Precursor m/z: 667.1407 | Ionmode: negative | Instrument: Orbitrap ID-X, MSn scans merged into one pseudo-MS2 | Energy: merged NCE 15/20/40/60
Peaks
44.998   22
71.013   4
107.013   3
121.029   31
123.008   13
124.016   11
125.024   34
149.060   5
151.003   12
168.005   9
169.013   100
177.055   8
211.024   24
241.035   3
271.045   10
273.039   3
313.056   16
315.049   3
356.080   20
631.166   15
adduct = [M+Cl]-
neutral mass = 632.1741
formula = C30H32O15
fragments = 631.166 C30H31O15-; 313.056 C13H13O9-; 211.024 C9H7O6-; 169.013 C7H5O5-; 125.024 C6H5O3-; 123.008 C6H3O3-; 121.029 C7H5O2-; 44.998 CHO2-
class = Lipids and lipid-like molecules > Prenol lipids
np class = Terpenoids > Monoterpenoids > Pinane monoterpenoids
groups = ester; phenol; alcohol; glycoside; benzene ring
name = galloylpaeoniflorin
smiles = CC12CC3(O)OC(O1)C1(COC(=O)c4ccccc4)C3CC21OC1OC(COC(=O)c2cc(O)c(O)c(O)c2)C(O)C(O)C1O
main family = Paeoniaceae
